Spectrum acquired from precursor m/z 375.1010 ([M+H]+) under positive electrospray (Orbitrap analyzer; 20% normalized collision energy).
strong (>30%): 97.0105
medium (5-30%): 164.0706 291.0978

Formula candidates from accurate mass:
C18H18N2O5S (+0.2 ppm), C12H16F5N4O2P (+1.7 ppm), C15H25ClF2O2S2 (-4.1 ppm); 78 CHNOPSFCl formulas within 5 ppm
What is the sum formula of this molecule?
C18H18N2O5S
Detected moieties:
amide; lactam; benzene ring; morpholine; thiophene
What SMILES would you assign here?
O=C(Nc1ccc2c(c1)OCCO2)C1COCC(=O)N1Cc1cccs1
